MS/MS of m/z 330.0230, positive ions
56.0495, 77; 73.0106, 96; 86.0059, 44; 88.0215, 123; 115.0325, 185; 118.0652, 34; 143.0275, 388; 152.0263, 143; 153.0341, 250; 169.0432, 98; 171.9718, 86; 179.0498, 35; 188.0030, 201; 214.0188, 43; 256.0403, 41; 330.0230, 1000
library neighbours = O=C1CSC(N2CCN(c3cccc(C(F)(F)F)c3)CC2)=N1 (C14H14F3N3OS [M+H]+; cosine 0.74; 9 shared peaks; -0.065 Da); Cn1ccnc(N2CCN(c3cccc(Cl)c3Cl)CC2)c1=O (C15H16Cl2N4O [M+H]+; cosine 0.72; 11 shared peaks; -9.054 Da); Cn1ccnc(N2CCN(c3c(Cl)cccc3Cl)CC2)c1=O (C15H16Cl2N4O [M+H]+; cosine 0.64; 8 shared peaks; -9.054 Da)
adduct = [M+H]+
formula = C13H13Cl2N3OS
fragments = 188.0030 C8H8Cl2N+; 171.9718 C7H4Cl2N+; 169.0432 C7H9N2OS+; 152.0263 C8H7ClN+; 143.0275 C5H7N2OS+; 115.0325 C4H7N2S+; 86.0059 C3H4NS+; 56.0495 C3H6N+
smiles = O=C1CSC(N2CCN(c3ccc(Cl)c(Cl)c3)CC2)=N1
instrument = Orbitrap ID-X
collision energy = NCE 20/45/60 merged
